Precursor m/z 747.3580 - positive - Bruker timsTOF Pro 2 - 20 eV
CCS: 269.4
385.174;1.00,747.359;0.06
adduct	[2M+Na]+
formula	C19H26N2O5
fragments	385.174 C19H26N2NaO5+
